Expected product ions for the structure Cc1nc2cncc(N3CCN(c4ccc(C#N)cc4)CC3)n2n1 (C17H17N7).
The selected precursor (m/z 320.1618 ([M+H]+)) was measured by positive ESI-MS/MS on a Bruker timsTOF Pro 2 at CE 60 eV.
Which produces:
> 30 %: m/z 102.0344 [C7H4N+]	129.0457 [C8H5N2+]
5–30 %: m/z 81.0453 [C4H5N2+]	84.0557	94.0404	96.0558	108.0566	116.0502 [C8H6N+]	123.0672	135.0673 [C6H7N4+]	142.0527 [C9H6N2+]	143.0599 [C9H7N2+]	155.0605 [C10H7N2+]	157.0768 [C10H9N2+]	162.0783 [C7H8N5+]
